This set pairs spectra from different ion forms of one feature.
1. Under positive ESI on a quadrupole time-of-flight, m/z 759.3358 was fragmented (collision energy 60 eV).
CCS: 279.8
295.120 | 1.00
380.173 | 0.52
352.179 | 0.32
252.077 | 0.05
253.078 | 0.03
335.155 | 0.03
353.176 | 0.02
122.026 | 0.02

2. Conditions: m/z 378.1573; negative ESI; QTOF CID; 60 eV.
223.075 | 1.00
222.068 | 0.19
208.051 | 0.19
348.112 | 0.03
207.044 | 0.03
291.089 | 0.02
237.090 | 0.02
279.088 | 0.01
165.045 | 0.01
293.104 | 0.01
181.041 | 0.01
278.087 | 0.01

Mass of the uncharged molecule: 379.1643 from 759.3358 as [2M+H]+; 379.1646 from 378.1573 as [M-H]-.
What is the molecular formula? C20H21N5O3
Which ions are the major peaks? from the [2M+H]+ precursor, 380.173 C20H22N5O3+, 352.179 C19H22N5O2+, 295.120 C16H15N4O2+, 252.077 C14H10N3O2+
Output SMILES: CCC1C(=O)NCCN1C(=O)c1cccc(-c2cnc3[nH]c(=O)n(C)c3c2)c1
Substance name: 3-ethyl-4-(3-{1-methyl-2-oxo-1H,2H,3H-imidazo[4,5-b]pyridin-6-yl}benzoyl)piperazin-2-one
